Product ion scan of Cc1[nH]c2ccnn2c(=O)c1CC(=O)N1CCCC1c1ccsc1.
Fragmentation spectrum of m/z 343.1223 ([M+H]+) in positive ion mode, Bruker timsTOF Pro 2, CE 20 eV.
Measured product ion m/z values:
strong (>30%): 190.062 [C9H8N3O2+] 154.069 [C8H12NS+] 162.067 [C8H8N3O+] 343.124 [C17H19N4O2S+]
medium (5-30%): 137.043 [C8H9S+]
CCS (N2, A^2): 176.2
